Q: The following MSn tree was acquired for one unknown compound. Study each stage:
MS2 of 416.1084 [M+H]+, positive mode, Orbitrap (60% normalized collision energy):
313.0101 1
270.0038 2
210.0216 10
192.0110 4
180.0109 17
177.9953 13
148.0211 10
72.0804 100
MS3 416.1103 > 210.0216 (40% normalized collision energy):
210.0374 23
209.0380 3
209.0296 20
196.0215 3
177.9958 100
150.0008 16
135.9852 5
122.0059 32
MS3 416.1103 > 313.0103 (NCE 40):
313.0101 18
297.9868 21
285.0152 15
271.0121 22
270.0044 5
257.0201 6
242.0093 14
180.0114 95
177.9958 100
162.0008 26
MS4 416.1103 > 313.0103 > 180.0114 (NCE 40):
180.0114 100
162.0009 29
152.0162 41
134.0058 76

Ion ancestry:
C20H22N3O3S2+ -(C11H14N2S)-> C9H8NO3S+
C20H22N3O3S2+ -(C5H13NO)-> C15H9N2O2S2+ -(C7H3NS)-> C8H6NO2S+
Give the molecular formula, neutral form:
C20H21N3O3S2
What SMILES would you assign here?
c1cccc2nc(C(=O)Nc3sc4c(c3C(=O)OC)CCN(C(C)C)C4)sc12
